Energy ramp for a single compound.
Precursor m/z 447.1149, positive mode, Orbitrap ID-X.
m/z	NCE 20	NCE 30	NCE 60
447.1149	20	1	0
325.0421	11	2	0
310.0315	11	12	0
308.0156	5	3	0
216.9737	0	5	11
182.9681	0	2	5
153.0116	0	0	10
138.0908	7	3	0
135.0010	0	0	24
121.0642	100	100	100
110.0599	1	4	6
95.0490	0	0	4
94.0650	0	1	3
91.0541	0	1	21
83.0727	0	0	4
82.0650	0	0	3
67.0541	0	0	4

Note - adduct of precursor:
[M+H]+
Neutral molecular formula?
C20H22N4O4S2
SMILES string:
COc1cccc(CNC(=O)C2CCCN(S(=O)(=O)c3cccc4nsnc34)C2)c1
